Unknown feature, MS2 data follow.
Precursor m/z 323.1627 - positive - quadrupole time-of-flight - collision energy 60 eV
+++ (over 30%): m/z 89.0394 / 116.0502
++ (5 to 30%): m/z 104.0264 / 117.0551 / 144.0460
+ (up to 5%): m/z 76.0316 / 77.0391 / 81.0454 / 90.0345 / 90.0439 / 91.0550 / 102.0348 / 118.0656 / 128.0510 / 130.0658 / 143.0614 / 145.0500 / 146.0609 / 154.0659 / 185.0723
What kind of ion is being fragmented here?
[M+H]+
Identify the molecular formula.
C17H18N6O
Translate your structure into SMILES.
c1cn(-c2ccccc2C(=O)N2CCCC(n3cccn3)C2)nn1
